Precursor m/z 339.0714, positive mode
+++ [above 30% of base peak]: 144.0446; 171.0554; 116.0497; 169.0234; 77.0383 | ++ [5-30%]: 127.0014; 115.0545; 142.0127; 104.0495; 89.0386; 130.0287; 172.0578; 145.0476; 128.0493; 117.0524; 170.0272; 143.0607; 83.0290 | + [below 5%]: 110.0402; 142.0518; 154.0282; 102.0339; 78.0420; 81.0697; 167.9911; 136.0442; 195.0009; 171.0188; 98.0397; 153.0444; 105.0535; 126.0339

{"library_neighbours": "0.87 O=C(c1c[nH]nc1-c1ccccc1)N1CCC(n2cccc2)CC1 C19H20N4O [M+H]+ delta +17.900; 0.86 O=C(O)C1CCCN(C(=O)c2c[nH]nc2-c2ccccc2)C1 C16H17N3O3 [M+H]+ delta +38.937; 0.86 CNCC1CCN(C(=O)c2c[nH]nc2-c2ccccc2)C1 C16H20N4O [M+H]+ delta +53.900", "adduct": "[M+H]+", "neutral_mass": "338.0638", "formula": "C17H11FN4OS", "precursor_ion": "C17H12FN4OS+", "diagnostic_ions": "77.0383 = phenyl", "rdbe": "14", "smiles": "O=C(Nc1nc2ccc(F)cc2s1)c1c[nH]nc1-c1ccccc1", "instrument": "Bruker timsTOF Pro 2", "collision_energy": "60 eV", "ccs": "174.1"}
